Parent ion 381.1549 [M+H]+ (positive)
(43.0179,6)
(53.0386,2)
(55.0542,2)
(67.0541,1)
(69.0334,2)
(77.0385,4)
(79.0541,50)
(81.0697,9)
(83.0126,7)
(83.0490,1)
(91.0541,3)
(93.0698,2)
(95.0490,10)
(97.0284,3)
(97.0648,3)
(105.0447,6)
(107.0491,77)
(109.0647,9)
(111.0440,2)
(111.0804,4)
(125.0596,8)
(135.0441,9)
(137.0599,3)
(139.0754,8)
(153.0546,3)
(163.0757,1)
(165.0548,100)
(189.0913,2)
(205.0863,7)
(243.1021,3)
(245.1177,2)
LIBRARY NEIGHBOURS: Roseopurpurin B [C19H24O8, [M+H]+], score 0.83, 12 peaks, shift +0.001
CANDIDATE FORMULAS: C19H24O8 (+1.3 ppm), C13H22F6N4S (+1.8 ppm), C17H26F2O5S (+1.9 ppm); 55 CHNOPSFCl formulas within 5 ppm
FORMULA: C19H24O8
SMILES: COC(=O)c1c(C)cc(OC2=C(C)C(=O)C(O)C(C)(OC)C2O)c(C)c1O
INSTRUMENT: Orbitrap ID-X
COLLISION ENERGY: NCE 60%
